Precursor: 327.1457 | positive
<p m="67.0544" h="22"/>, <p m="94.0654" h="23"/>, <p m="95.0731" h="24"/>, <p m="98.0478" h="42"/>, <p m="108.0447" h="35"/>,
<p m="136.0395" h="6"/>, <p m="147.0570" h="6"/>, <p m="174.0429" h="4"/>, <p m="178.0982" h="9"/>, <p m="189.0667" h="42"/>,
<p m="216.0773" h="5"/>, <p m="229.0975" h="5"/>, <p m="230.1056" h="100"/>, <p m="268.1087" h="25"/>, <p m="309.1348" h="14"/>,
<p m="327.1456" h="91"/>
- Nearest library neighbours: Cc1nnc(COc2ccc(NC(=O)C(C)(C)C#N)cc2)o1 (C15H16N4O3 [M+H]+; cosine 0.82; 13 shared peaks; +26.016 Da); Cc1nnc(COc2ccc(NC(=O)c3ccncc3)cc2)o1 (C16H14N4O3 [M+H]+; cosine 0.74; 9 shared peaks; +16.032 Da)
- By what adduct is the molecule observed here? [M+H]+
- Neutral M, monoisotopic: 326.1379
- Which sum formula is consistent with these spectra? C17H18N4O3
- Assign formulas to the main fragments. 268.1087 C15H14N3O2+, 230.1056 C13H14N2O2+, 189.0667 C10H9N2O2+, 108.0447 C6H6NO+, 98.0478 C4H6N2O+
- The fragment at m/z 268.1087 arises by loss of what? C2H5NO
- Functional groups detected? amide, nitrile, benzene ring
- Translate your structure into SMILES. Cc1nnc(COc2ccc(NC(=O)C3(C#N)CCCC3)cc2)o1
- Which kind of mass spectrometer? Bruker timsTOF Pro 2
- Which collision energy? 20/40/60 eV combined
- CCS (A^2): 174.5
